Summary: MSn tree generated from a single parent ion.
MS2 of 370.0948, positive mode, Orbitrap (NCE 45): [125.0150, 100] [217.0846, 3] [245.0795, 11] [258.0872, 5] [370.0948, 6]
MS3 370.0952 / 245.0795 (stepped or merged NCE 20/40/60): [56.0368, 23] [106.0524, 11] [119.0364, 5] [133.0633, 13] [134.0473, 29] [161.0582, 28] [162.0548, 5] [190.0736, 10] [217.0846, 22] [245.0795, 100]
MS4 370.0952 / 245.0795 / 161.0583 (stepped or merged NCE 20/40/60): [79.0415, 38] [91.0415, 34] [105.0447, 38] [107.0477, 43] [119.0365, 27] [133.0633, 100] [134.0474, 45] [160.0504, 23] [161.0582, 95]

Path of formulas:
C19H17ClN3O3+, minus C7H6Cl gives C12H11N3O3+
adduct	[M+H]+
formula	C19H16ClN3O3
smiles	O=c1c(NCc2ccccc2Cl)nccn1-c1ccc2c(c1)OCCO2
